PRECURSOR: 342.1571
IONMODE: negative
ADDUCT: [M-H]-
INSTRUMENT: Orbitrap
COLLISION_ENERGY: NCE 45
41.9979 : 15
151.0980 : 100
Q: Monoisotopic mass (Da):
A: 343.1644
Q: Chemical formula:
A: C17H21N5O3
Q: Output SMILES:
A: CCNc1cc(NCCNC(=O)c2ccc3c(c2)OCO3)nc(C)n1
